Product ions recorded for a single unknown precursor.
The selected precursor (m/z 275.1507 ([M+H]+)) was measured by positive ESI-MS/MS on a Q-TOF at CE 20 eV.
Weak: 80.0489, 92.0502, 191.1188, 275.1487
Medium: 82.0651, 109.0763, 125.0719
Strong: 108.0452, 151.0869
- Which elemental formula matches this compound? C14H18N4O2
- Functional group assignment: amide
- Inferred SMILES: c1(C)nc(C(C)(NC(=O)c2c[nH]cc2C)C2CC2)no1
